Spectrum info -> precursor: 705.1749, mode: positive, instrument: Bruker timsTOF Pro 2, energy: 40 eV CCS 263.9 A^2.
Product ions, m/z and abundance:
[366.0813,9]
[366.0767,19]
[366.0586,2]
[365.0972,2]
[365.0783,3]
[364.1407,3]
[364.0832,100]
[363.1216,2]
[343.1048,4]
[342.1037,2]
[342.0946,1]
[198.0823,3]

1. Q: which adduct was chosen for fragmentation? [2M+Na]+
2. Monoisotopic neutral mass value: 341.0931
3. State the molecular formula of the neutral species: C18H16ClN3O2
